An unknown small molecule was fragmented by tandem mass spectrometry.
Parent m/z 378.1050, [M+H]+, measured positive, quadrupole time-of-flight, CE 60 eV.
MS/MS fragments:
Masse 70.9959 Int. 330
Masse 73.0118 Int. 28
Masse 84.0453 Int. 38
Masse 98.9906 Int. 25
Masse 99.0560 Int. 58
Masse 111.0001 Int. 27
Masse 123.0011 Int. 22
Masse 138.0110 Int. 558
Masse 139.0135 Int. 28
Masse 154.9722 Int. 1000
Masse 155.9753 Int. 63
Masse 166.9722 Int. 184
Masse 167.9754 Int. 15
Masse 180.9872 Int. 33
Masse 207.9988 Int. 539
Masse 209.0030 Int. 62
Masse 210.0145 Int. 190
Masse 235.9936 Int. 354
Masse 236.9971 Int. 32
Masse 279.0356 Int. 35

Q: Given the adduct [M+H]+, what is the neutral mass? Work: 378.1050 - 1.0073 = 377.0977 Da.
Of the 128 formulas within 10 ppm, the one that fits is C18H20ClN3O2S (+3.3 ppm, RDBE 10).
Annotated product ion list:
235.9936 C11H7ClNOS+, loss of C7H14N2O
210.0145 C10H9ClNS+, loss of C8H12N2O2
207.9988 C10H7ClNS+, loss of C8H14N2O2
99.0560 C4H7N2O+, loss of C14H14ClNOS
84.0453 C4H6NO+, loss of C14H15ClN2OS
Likely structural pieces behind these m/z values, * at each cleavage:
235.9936 *C(=O)c1sc(-c2cccc(Cl)c2)nc1C
210.0145 *c1sc(-c2cccc(Cl)c2)nc1C
207.9988 *c1sc(-c2cccc(Cl)c2)nc1C
99.0560 *NC1CCN(*)C1=O
These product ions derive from Cc1nc(-c2cccc(Cl)c2)sc1C(=O)NC1CCN(C(C)C)C1=O, molecular formula C18H20ClN3O2S.
